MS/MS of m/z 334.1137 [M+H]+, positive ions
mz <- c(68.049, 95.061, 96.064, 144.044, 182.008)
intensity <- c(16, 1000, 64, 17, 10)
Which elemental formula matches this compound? C15H16FN5OS
What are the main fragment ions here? 95.061 C5H7N2+
Annotated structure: Cc1cc2sc(NC(=O)N(C)Cc3cnn(C)c3)nc2cc1F
Which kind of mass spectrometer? Bruker timsTOF Pro 2
CE: 60 eV
CCS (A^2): 175.5
